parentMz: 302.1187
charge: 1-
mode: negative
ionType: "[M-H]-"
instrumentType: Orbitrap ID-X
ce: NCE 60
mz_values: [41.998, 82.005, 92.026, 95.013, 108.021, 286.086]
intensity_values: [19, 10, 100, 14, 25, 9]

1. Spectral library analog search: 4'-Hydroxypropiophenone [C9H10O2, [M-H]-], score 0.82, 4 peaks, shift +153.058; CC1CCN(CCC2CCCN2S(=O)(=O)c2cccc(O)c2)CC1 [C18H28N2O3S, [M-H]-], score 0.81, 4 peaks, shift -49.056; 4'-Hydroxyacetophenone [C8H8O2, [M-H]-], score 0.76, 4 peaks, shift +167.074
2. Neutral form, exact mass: 303.1259
3. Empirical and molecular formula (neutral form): C20H17NO2
4. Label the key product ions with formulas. 286.086 C19H12NO2-; 92.026 C6H4O-; 41.998 CNO-
5. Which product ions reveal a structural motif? 41.998 = cyanate
6. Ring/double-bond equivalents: 13
7. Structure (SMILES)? c1(-c2cccc(NC(=O)c3cccc(OC)c3)c2)ccccc1
8. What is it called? N-[1,1'-biphenyl]-3-yl-3-methoxybenzamide
